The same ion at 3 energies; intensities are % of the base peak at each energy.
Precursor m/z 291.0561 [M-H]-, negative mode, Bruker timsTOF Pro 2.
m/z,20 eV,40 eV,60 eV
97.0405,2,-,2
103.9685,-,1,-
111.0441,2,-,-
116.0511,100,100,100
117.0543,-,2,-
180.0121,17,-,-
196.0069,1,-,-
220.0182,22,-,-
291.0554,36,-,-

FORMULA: C12H12N4O3S
SMILES: CCc1nc(NS(=O)(=O)Cc2ccc(C#N)cc2)no1
